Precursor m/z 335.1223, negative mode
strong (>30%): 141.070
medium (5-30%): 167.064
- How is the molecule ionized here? [M-H]-
- Calc. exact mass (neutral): 336.1296
- Empirical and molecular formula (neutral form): C20H20N2OS
- Elemental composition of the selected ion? C20H19N2OS-
- SMILES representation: CC1CCc2nc(NC(=O)Cc3cccc4ccccc34)sc2C1
- Instrument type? Orbitrap ID-X
- Which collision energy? NCE 60%
